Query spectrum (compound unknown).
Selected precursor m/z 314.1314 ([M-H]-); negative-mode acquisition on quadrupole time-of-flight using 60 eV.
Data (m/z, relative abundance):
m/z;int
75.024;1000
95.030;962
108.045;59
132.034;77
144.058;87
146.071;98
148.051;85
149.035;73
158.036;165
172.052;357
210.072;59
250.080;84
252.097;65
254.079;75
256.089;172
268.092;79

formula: C17H18FN3O2
smiles: Cc1nc(N2CCOCC2)ccc1NC(=O)c1cccc(F)c1
name: 3-fluoro-N-[2-methyl-6-(morpholin-4-yl)pyridin-3-yl]benzamide
